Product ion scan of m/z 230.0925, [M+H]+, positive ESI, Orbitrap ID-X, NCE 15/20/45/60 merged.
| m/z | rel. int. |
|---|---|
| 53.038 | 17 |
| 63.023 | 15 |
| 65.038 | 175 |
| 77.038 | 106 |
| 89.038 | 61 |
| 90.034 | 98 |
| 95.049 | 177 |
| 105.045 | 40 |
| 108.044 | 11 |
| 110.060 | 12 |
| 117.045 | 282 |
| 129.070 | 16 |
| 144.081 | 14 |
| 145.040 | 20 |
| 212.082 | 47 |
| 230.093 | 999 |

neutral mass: 229.0851
fragments: 212.082 C12H10N3O+, 77.038 C6H5+
diagnostic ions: 77.038 = phenyl
formula: C12H11N3O2
rdbe: 9
groups: carboxylic acid; benzene ring
smiles: O=C(O)c1nc(C2CC2)n(-c2ccccc2)n1
